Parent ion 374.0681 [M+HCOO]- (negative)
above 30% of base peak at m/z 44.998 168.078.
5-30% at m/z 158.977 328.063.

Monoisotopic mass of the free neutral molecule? 329.0698
Formulas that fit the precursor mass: C13H8F5N5 (-0.3 ppm), C14H17Cl2N3O2 (+0.3 ppm), C7H16ClF4N5OS (-0.4 ppm), C12H15F4NO3S (-3.0 ppm); 41 CHNOPSFCl formulas within 5 ppm
Chemical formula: C14H17Cl2N3O2
What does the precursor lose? CH2O2 (formic acid from the adduct) to 328.063
Give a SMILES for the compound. Clc1ccc(CC(C)NC(=O)N2CCNC(=O)C2)c(Cl)c1
Instrument: Orbitrap ID-X
Energy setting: 20% (normalized)
